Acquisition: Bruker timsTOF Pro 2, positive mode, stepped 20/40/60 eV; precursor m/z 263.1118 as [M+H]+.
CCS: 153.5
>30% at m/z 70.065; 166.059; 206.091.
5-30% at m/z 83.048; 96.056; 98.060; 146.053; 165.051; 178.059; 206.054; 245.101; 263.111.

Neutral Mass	262.1041
Fragments	245.101 C10H12F3N4+, 206.054 C7H7F3N3O+, 166.059 C5H7F3N3+, 96.056 C4H6N3+, 70.065 C4H8N+
Formula	C10H13F3N4O
Rdbe	5
Groups	amide, secondary amine, pyrazole, trifluoromethyl
Smiles	O=C(CNC1CC1)Nc1ccn(CC(F)(F)F)n1
